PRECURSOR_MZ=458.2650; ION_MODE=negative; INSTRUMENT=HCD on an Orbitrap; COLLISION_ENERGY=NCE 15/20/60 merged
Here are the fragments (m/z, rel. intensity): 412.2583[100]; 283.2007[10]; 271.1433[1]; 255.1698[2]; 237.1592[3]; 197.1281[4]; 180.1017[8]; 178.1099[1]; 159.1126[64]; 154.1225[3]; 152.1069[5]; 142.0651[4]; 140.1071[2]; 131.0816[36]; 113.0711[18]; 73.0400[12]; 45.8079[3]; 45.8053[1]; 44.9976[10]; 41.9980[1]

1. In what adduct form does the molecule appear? [M+HCOO]-
2. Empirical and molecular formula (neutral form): C24H35N3O3
3. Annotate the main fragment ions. 412.2583 C24H34N3O3-, 283.2007 C15H27N2O3-, 237.1592 C13H21N2O2-, 197.1281 C10H17N2O2-, 180.1017 C10H14NO2-, 159.1126 C7H15N2O2-, 152.1069 C9H14NO-, 142.0651 C10H8N-
4. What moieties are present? amide, benzene ring, indole
5. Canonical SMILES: CCOCCCNC(=O)C(Cc1c[nH]c2ccccc12)NC(=O)C1CCC(C)CC1
6. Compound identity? N-(3-ETHOXYPROPYL)-3-(1H-INDOL-3-YL)-2-[(4-METHYLCYCLOHEXYL)FORMAMIDO]PROPANAMIDE
